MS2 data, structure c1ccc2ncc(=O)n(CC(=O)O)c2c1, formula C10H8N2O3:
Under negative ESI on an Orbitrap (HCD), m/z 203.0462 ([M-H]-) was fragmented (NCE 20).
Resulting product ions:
(117.0455,7) "C7H5N2-",
(131.0611,41) "C8H7N2-",
(133.0404,3),
(145.0404,4) "C8H5N2O-",
(159.0561,100) "C9H7N2O-",
(175.0510,2) "C9H7N2O2-"
